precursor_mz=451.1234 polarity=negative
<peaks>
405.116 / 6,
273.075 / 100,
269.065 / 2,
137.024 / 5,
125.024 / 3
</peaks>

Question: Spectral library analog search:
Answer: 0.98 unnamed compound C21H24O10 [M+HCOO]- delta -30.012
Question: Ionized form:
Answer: [M+HCOO]-
Question: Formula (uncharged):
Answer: C20H22O9
Question: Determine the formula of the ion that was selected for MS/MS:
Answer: C21H23O11-
Question: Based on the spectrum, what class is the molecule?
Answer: Phenylpropanoids and polyketides > Flavonoids > Flavonoid glycosides
Question: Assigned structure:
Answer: OCC1OC(Oc2cc(O)c3c(c2)OC(c2ccc(O)cc2)C(O)C3)C(O)C1O
Question: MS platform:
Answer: Orbitrap ID-X
Question: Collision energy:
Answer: 20% (normalized)
